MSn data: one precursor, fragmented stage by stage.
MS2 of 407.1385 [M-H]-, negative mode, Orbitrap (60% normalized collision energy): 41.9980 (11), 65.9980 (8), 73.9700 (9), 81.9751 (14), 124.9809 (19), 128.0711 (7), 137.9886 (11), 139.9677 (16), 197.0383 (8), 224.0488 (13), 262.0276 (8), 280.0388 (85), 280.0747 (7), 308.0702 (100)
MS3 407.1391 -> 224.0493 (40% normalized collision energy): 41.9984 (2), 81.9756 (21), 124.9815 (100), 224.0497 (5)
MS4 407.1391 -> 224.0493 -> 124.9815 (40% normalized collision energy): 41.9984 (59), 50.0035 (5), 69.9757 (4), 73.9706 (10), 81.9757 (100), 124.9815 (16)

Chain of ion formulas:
C18H23N4O5S- -(C9H13NO3)-> C9H10N3O2S-
Suggest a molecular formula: C18H24N4O5S. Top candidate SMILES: CCCCn1c(=O)[nH]c2c(C(=O)N3CCC(C(=O)OCC)CC3)snc2c1=O.
